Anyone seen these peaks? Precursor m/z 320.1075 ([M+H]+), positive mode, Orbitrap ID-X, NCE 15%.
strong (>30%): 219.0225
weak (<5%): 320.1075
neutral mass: 319.0991
candidate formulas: C11H16F2N5O2P (-2.3 ppm), C13H11F2N7O (+2.8 ppm), C12H16ClF2N5O (-2.9 ppm), C15H17N3O3S (+3.6 ppm), C13H19F2N3S2 (+4.3 ppm); 29 CHNOPSFCl formulas within 5 ppm
formula: C15H17N3O3S
smiles: O=C(CSc1ccc(-c2ccco2)nn1)NCC1CCCO1
